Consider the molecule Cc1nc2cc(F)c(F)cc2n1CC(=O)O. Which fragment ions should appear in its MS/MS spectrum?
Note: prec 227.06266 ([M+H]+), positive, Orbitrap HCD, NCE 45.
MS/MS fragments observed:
+++ >30%: [167.04158 / 168.04935 / 181.05718 / 182.06508 / 227.06273]
++ 5-30%: [128.03053 / 142.04625 / 169.05722 / 183.07301 / 207.05644 / 209.05208]
+ <5%: [139.00914 / 154.04535 / 157.05707 / 177.06561 / 187.05019]
